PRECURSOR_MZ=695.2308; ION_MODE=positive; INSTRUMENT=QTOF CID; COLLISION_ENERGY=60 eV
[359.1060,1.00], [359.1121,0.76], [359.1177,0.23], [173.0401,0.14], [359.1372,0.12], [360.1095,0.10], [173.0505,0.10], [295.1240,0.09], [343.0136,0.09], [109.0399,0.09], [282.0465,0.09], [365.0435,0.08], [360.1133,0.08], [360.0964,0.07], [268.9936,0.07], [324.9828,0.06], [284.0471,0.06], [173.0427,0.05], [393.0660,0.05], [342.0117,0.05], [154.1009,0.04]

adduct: [2M+Na]+
formula: C16H15F3N4O
fragments: 173.0427 C6H6N4NaO+; 109.0399 C5H5N2O+
smiles: Cc1cc(-c2nc(C(C)(C)c3cccc(C(F)(F)F)c3)no2)n[nH]1
